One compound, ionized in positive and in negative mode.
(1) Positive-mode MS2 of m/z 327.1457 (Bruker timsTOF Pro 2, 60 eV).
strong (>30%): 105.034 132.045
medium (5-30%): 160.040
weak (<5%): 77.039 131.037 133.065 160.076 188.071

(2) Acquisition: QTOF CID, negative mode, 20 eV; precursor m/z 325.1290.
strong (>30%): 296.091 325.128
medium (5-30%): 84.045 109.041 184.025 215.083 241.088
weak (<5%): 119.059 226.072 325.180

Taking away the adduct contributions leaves 326.1384 from 327.1457 as [M+H]+; 326.1363 from 325.1290 as [M-H]-.
Question: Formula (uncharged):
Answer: C17H18N4O3
Question: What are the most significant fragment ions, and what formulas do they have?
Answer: from the [M-H]- precursor, 296.091 C15H12N4O3-, 215.083 C12H11N2O2-, 109.041 C5H5N2O-
Question: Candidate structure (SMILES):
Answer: CCOc1ccc2cc(C(=O)NCc3nnc(C4CC4)o3)[nH]c2c1
